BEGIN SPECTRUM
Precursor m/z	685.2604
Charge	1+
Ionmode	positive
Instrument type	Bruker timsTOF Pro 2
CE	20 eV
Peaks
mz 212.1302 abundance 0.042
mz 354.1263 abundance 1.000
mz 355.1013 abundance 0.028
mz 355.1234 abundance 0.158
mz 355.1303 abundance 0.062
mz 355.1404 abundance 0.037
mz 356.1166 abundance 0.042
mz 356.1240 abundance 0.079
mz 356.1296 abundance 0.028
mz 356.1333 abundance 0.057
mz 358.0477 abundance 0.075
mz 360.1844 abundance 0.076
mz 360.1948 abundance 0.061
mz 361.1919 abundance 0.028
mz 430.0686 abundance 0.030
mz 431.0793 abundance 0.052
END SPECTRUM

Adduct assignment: [2M+Na]+. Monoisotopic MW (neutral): 331.1354. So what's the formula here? C17H21N3O2S.
